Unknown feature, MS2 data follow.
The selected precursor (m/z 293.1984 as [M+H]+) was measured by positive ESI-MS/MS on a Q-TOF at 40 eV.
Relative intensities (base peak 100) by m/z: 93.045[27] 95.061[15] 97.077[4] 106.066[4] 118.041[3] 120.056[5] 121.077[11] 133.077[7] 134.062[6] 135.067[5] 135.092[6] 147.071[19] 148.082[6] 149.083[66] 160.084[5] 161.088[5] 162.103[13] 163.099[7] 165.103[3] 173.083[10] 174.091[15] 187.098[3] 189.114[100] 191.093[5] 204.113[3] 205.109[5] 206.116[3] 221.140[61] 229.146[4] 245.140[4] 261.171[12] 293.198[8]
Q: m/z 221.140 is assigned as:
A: C11H17N4O+
Q: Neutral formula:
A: C15H24N4O2
Q: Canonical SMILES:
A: COC1(C)CN(c2ncnc(N3CC(C)(OC)C3)c2C)C1
